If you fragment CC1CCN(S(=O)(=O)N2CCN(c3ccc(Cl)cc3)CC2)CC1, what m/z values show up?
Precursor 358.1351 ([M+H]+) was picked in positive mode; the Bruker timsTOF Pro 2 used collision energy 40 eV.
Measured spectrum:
133.0893 → 53 "C9H11N+"
154.0427 → 1000 "C6H8N3S+"
166.0425 → 32 "C9H9ClN+"
168.0580 → 38 "C9H11ClN+"
195.0695 → 399 "C10H12ClN2+"
